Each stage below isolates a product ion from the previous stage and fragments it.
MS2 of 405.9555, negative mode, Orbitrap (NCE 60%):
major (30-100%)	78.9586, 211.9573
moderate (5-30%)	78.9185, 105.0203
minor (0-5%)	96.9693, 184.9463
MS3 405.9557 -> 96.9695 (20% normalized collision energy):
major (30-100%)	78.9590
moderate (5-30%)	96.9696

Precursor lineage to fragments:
C10H10BrN5O6P- -(C10H8BrN5O2)-> H2O4P-
Question: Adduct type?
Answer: [M-H]-
Question: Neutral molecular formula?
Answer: C10H11BrN5O6P
Question: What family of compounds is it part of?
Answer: Cyclic purine nucleotides
Question: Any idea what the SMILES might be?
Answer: Nc1ncnc2c1nc(Br)n2C1OC2COP(=O)(O)OC2C1O
Question: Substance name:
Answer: 8-Br-cAMP
